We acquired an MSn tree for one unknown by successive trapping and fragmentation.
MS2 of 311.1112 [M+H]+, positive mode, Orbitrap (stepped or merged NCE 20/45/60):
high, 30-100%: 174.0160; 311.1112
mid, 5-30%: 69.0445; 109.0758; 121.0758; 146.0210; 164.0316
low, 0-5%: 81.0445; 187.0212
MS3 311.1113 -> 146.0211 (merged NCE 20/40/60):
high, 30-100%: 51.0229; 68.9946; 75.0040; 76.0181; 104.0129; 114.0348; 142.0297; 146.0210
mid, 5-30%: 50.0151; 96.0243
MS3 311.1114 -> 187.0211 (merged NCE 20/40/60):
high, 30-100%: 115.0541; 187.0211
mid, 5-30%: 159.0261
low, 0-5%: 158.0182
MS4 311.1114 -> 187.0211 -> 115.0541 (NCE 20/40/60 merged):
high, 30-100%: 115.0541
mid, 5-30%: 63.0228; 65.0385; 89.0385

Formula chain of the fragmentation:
C14H14F3N4O+ -(C8H11N3O)-> C6H3F3N+
FORMULA: C14H13F3N4O
SMILES: O=C(c1ccc(C(F)(F)F)nc1)N1CC(Cn2ccnc2)C1
